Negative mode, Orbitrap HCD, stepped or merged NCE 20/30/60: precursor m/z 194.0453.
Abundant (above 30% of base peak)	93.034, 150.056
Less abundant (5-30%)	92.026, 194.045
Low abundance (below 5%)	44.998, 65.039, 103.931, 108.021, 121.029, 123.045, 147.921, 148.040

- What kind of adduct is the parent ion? [M-H]-
- Formula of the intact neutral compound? C9H9NO4
- Putative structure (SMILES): O=C(O)CNC(=O)c1cccc(O)c1
- What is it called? 3-hydroxyhippuric acid
